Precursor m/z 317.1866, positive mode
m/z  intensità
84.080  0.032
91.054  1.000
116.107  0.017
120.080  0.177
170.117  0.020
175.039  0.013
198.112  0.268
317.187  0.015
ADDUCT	[M+H]+
NEUTRAL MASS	316.1787
FORMULA	C18H24N2O3
DIAGNOSTIC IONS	91.054 = benzyl/tropylium, 84.080 = tetrahydropyridinium (piperidine type)
RDBE	8
SMILES	COC1CCCN(C(=O)C2CC(=O)N(Cc3ccccc3)C2)C1
INSTRUMENT	Orbitrap ID-X
COLLISION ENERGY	NCE 30%
